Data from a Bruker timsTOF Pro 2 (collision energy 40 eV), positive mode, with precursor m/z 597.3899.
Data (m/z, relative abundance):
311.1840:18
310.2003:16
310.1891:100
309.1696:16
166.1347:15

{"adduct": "[2M+Na]+", "formula": "C17H25N3O", "fragments": "310.1891 C17H25N3NaO+; 166.1347 C9H16N3+", "smiles": "O=C(NCCCn1ccnc1)C12CC3CC(CC(C3)C1)C2"}
